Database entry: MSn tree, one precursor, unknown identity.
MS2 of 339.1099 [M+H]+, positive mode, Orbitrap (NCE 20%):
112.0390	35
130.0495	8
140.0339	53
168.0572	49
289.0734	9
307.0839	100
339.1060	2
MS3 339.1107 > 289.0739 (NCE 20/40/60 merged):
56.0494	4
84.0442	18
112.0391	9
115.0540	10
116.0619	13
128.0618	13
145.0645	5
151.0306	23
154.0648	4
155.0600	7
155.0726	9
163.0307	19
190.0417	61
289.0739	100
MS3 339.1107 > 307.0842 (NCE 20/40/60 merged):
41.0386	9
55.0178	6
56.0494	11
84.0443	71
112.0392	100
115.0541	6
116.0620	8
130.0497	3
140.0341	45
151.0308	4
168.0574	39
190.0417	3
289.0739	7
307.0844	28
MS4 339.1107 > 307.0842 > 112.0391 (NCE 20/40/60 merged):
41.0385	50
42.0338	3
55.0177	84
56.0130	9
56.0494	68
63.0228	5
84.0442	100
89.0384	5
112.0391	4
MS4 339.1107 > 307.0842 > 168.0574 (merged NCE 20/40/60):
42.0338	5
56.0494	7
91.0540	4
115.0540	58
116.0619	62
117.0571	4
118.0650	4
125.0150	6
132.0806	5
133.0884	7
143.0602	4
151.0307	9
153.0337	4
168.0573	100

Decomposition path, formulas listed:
C16H20ClN2O4+ -(CH6O2)-> C15H14ClN2O2+
C16H20ClN2O4+ -(CH4O)-> C15H16ClN2O3+ -(C10H10ClNO)-> C5H6NO2+
C16H20ClN2O4+ -(CH4O)-> C15H16ClN2O3+ -(C6H5NO3)-> C9H11ClN+
Question: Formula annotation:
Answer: C16H19ClN2O4
Question: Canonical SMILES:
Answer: COC(C)(CNC(=O)CN1C(=O)CCC1=O)c1cccc(Cl)c1
